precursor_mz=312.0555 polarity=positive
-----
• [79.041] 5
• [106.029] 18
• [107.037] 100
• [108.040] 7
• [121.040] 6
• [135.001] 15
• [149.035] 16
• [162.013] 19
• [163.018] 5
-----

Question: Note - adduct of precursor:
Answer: [M+H]+
Question: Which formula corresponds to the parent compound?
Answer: C14H9N5O2S
Question: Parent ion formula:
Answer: C14H10N5O2S+
Question: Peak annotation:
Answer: 162.013 C7H4N3S+; 149.035 C7H5N2O2+; 135.001 C6H3N2S+; 121.040 C6H5N2O+
Question: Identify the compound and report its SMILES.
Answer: Cc1occc1-c1nnc(Sc2ccc3nccnc3n2)o1
Question: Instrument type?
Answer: Bruker timsTOF Pro 2
Question: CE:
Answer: 40 eV
Question: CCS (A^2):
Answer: 167.2
